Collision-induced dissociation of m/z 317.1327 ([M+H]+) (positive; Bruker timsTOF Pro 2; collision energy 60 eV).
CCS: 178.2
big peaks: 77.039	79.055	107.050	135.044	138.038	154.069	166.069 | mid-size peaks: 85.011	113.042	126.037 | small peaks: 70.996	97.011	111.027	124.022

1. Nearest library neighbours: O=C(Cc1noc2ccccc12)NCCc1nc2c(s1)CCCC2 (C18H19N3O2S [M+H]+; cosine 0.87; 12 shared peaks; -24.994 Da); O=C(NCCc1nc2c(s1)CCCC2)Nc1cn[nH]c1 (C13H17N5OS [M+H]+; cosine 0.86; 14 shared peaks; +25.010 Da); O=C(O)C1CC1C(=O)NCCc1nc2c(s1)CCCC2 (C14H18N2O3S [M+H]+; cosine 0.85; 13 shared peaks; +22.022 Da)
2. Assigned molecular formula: C17H20N2O2S
3. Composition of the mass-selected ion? C17H21N2O2S+
4. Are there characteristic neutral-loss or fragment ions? 77.039 = phenyl
5. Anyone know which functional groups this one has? amide, phenol, benzene ring, thiazole
6. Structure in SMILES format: Cc1ccc(O)c(C(=O)NCCc2nc3c(s2)CCCC3)c1
